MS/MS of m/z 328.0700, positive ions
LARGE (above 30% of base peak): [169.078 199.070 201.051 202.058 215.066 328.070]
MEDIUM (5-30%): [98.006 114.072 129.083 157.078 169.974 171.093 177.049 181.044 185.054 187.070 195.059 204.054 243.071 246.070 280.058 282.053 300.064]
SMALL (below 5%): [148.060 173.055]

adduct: [M+H]+
neutral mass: 327.0624
formula: C12H14FN5OS2
name: N-{[(2S,4S)-4-fluoro-1-[(1,3-thiazol-2-yl)methyl]pyrrolidin-2-yl]methyl}-1,2,3-thiadiazole-5-carboxamide
smiles: O=C(NCC1CC(F)CN1Cc1nccs1)c1cnns1
instrument: Bruker timsTOF Pro 2
collision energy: 20 eV
ccs: 168.6
